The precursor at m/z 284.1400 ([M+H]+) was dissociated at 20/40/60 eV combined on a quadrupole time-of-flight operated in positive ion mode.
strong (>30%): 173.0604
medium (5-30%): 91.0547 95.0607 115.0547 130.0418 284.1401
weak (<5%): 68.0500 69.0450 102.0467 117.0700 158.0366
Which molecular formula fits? C16H17N3O2
Identify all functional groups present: amide; benzene ring; furan; pyrazole
Elucidated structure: CCc1ccc2occ(C(=O)NCCc3cn[nH]c3)c2c1
